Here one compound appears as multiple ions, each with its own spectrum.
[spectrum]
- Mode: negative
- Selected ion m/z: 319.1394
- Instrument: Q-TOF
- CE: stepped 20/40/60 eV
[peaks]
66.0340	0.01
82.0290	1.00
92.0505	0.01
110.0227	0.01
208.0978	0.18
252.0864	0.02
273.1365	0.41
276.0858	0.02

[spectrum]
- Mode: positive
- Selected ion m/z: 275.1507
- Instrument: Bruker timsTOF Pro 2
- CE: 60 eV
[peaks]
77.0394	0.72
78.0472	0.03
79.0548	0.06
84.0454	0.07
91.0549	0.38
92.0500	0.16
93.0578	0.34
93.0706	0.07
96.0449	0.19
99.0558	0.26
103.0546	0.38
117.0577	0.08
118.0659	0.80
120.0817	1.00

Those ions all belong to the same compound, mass 274.1412 from 319.1394 as [M+HCOO]-; 274.1434 from 275.1507 as [M+H]+.
Formula	C14H18N4O2
Fragments	from the [M+HCOO]- precursor, 273.1365 C14H17N4O2-, 82.0290 C4H4NO-
Smiles	Cc1cc(CNC(=O)NCCNc2ccccc2)no1
